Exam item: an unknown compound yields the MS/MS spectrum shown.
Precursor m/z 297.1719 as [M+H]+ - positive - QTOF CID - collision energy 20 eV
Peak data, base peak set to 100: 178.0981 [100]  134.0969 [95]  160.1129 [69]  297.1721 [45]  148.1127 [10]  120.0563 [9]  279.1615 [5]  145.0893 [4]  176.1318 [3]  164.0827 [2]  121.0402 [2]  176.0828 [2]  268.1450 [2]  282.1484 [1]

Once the [M+H]+ adduct is accounted for, M = 297.1719 - 1.0073 = 296.1646 Da.
With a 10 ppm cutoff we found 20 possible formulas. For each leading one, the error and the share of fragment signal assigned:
C14H21FN4O2 -0.8 ppm, 97%
C15H25N2O2P -2.5 ppm, 60%
C17H20N4O +3.1 ppm, 100%
C10H17FN10 +8.3 ppm, 63%
C14H24N4OS -8.3 ppm, 97%
Fragment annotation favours C17H20N4O, with a +3.1 ppm error and RDBE of 10.
Candidate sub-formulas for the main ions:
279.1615 C17H19N4+, loss of water (H2O)
178.0981 C9H12N3O+, loss of C8H9N
176.1318 C11H16N2+, loss of C6H5N2O
160.1129 C11H14N+, loss of C6H7N3O
148.1127 C10H14N+, loss of C7H7N3O
145.0893 C10H11N+, loss of C7H10N3O
134.0969 C9H12N+, loss of C8H9N3O
120.0563 C6H6N3+, loss of C11H15NO
Substructure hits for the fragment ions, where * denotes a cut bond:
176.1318 *N1Cc2ccccc2N(C)CC1C
160.1129 *Cc1ccccc1N(C)CC(*)C
148.1127 *c1ccccc1N(C)CC(*)C
145.0893 *c1ccccc1N(C)CC(*)C
Assigned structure Cc1cnc(C(=O)N2Cc3ccccc3N(C)CC2C)cn1; molecular formula C17H20N4O.
